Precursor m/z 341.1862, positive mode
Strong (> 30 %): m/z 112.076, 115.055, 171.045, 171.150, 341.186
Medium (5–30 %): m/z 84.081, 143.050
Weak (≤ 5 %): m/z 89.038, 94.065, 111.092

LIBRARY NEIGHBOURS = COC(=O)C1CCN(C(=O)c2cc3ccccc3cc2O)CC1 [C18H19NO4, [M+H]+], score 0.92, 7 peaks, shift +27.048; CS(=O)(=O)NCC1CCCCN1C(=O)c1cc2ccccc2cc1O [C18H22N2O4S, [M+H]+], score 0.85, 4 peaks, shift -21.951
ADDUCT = [M+H]+
CANDIDATE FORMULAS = C20H24N2O3 (+0.7 ppm), C13H29FN4OS2 (+6.6 ppm), C12H29ClN6OS (-6.7 ppm); 43 CHNOPSFCl formulas within 10 ppm
FORMULA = C20H24N2O3
DIAGNOSTIC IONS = 84.081 = tetrahydropyridinium (piperidine type)
SMILES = CC(C)NC(=O)C1CCN(C(=O)c2cc3ccccc3cc2O)CC1
NAME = 1-(3-hydroxynaphthalene-2-carbonyl)-N-(propan-2-yl)piperidine-4-carboxamide
INSTRUMENT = Bruker timsTOF Pro 2
COLLISION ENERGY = stepped 20/40/60 eV
CCS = 185.0
